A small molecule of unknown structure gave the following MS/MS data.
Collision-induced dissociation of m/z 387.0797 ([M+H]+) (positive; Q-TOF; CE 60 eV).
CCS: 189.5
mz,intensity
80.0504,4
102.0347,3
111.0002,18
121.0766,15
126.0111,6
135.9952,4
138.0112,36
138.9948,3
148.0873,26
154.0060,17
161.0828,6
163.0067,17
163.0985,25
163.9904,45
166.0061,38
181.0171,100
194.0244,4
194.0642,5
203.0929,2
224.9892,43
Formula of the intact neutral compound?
C17H15ClN6OS
Annotation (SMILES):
Cc1nc2nc(SCc3nc4ccc(Cl)cc4c(=O)[nH]3)nn2c(C)c1C
